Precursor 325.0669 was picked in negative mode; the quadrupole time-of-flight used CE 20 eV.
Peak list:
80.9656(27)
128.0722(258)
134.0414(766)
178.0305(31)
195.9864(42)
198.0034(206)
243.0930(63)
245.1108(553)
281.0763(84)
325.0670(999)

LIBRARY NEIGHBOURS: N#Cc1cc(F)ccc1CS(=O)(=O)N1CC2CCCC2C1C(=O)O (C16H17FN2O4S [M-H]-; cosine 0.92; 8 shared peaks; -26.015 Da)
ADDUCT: [M-H]-
CANDIDATE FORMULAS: C9H18F3O7P (-0.1 ppm), C14H15FN2O4S (+1.6 ppm), C11H20Cl2N4OS (+2.1 ppm), C9H11ClN10O2 (-4.1 ppm), C22H14OS (-7.2 ppm); 84 CHNOPSFCl formulas within 10 ppm
FORMULA: C14H15FN2O4S
FRAGMENTS: 281.0763 C13H14FN2O2S-, 198.0034 C8H5FNO2S-, 134.0414 C8H5FN-, 128.0722 C6H10NO2-
SMILES: N#Cc1cc(F)ccc1CS(=O)(=O)N1CCCCC1C(=O)O
NAME: 1-[(2-cyano-4-fluorophenyl)methanesulfonyl]piperidine-2-carboxylic acid
